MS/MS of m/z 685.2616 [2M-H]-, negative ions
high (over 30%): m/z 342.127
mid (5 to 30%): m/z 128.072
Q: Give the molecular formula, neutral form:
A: C15H19F2N3O4
Q: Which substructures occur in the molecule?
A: carboxylic acid, urea, pyridine, piperidine
Q: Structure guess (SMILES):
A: C1CN(C(=O)NCc2cccnc2OCC(F)F)CCC1C(=O)O
Q: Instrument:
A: Bruker timsTOF Pro 2
Q: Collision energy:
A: 20 eV
Q: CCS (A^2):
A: 244.0
